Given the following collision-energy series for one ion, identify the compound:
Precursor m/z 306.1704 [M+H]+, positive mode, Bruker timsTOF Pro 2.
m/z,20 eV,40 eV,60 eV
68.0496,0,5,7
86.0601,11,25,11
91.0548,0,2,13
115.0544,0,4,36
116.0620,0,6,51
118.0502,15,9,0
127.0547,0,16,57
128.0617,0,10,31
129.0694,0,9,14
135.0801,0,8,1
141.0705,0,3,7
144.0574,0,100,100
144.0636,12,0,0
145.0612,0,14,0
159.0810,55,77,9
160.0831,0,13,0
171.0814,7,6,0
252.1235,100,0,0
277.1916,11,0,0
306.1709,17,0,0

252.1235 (C13H18NO4+) rules the low-energy spectrum, and 144.0574 (C10H8O+) rules the high-energy one.
{"formula": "C17H23NO4", "smiles": "COc1cccc(C2CC(O)CN2C(=O)COCC2CC2)c1"}
